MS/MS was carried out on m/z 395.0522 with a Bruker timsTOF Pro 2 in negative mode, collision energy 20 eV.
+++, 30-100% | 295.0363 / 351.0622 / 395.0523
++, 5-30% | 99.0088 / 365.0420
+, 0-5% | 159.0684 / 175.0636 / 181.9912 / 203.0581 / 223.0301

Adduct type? [M-H]-. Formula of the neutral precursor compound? C17H14F2N2O5S. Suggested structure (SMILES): O=C(O)C1CC(=O)N(c2ccc(S(=O)(=O)Nc3c(F)cccc3F)cc2)C1.
